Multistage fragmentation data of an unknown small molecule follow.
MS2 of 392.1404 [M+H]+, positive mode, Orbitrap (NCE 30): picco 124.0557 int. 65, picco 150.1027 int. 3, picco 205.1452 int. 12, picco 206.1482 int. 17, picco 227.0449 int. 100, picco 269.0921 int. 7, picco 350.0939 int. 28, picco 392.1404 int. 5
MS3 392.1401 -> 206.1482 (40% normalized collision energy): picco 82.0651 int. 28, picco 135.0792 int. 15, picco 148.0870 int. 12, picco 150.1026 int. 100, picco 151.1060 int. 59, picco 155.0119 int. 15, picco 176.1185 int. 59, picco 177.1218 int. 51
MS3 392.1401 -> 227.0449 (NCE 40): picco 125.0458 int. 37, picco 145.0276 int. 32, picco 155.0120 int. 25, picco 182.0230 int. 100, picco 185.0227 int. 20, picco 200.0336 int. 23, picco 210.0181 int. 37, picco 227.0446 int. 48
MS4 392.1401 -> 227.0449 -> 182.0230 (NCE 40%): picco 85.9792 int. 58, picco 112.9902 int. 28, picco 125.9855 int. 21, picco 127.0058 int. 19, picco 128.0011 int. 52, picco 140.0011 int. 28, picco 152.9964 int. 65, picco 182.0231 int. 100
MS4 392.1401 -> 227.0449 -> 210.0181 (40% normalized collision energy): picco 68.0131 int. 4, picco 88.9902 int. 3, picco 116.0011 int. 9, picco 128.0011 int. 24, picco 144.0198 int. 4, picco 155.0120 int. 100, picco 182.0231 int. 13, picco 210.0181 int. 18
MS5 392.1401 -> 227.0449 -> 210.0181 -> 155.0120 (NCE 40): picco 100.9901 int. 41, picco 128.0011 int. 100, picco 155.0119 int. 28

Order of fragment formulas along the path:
C17H20ClFN7O+ -(C10H12FN)-> C7H8ClN6O+ -(CH3NO)-> C6H5ClN5+
C17H20ClFN7O+ -(C10H12FN)-> C7H8ClN6O+ -(H3N)-> C7H5ClN5O+ -(C2HNO)-> C5H4ClN4+
Q: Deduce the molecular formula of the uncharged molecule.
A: C17H19ClFN7O
Q: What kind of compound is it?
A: Pyrimidines and pyrimidine derivatives
Q: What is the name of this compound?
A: AZ-23
Q: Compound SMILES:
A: n1cc(Cl)c(Nc2cc(OC(C)C)n[nH]2)nc1NC(C)c1ccc(F)cn1
